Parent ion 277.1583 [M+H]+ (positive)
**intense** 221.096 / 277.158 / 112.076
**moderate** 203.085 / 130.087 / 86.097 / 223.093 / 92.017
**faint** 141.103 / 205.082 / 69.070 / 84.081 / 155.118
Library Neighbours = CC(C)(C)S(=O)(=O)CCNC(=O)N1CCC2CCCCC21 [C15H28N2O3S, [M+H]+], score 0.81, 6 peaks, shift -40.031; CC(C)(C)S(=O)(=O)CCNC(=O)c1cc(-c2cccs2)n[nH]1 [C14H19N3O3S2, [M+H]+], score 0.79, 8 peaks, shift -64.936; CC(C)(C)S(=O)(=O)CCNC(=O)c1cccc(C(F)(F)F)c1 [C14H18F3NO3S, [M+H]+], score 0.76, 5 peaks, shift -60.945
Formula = C12H24N2O3S
Precursor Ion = C12H25N2O3S+
Fragments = 221.096 C8H17N2O3S+, 203.085 C8H15N2O2S+, 112.076 C6H10NO+, 92.017 C2H6NOS+, 86.097 C5H12N+
Neutral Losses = C4H8 (butene) to 221.096
Smiles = CC1CCN(C(=O)NCCS(=O)(=O)C(C)(C)C)C1
Instrument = Bruker timsTOF Pro 2
Collision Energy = 20 eV
Ccs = 163.7
